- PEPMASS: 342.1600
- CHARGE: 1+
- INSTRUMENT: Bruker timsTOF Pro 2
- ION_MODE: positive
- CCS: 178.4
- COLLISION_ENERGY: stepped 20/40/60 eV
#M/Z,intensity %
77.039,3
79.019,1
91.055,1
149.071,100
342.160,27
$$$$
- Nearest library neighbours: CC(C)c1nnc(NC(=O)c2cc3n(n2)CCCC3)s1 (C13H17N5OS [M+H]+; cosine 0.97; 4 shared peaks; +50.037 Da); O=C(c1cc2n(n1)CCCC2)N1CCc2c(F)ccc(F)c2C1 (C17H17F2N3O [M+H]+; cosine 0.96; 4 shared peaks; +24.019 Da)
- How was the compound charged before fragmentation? [M+H]+
- Possible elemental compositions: C22H19N3O (-0.3 ppm), C14H23N5O3S (+1.7 ppm), C17H19F4N3 (+3.6 ppm), C11H27N5O3S2 (-8.2 ppm), C11H19N9O4 (-9.6 ppm); 44 CHNOPSFCl formulas within 10 ppm
- Elemental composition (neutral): C14H23N5O3S
- Assign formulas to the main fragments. 149.071 C8H9N2O+
- SMILES: CN(C)S(=O)(=O)N1CCN(C(=O)c2cc3n(n2)CCCC3)CC1
